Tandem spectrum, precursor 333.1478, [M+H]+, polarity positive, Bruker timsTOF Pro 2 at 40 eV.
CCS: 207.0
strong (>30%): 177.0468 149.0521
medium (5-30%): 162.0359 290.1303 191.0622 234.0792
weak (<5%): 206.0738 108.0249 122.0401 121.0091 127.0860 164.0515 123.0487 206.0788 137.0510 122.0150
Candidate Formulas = C17H29ClS2 (+1.8 ppm), C15H17FN6O2 (+2.5 ppm), C19H21FO4 (-5.6 ppm); 62 CHNOPSFCl formulas within 10 ppm
Formula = C15H17FN6O2
Fragments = 177.0468 C9H6FN2O+; 162.0359 C9H5FNO+; 149.0521 C8H6FN2+
Smiles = Cc1nnnn1-c1ccc(C(=O)N2CC(=O)NCC2(C)C)c(F)c1
